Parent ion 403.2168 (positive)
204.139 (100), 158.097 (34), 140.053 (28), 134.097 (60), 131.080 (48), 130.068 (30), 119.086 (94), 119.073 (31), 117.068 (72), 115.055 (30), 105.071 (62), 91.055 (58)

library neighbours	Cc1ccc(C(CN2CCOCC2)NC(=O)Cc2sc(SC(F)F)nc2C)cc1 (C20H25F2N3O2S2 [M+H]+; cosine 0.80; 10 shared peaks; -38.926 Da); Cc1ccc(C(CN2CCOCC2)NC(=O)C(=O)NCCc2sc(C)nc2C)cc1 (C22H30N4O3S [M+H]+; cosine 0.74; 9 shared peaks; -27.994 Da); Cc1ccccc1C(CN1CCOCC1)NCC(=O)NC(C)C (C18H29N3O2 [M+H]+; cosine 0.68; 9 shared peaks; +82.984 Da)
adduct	[M+H]+
formula	C21H30N4O2S
fragments	204.139 C13H18NO+; 134.097 C9H12N+; 119.086 C9H11+; 117.068 C9H9+; 105.071 C8H9+
smiles	Cc1ccc(C(CN2CCOCC2)NC(=O)NCCc2sc(C)nc2C)cc1
instrument	Bruker timsTOF Pro 2
collision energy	60 eV
ccs	194.1
